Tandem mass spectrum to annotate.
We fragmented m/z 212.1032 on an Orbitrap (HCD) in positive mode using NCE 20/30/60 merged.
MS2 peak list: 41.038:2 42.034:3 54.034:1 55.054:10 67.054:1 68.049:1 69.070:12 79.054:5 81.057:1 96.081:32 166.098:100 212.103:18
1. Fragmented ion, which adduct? [M+H]+
2. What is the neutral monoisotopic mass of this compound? 211.0957
3. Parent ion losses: CH2O2 (formic acid (or H2O + CO)) to 166.098
4. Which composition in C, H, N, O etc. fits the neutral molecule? C9H13N3O3
5. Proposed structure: O=C(O)Cn1nc2n(c1=O)CCCCC2
